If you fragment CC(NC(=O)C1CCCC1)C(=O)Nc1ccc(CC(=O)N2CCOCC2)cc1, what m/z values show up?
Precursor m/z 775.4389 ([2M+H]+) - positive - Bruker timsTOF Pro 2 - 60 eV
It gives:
[106.0657, 12.4] [140.1079, 35.8] [168.1029, 31.6] [221.1288, 100.0] [293.1654, 2.5].
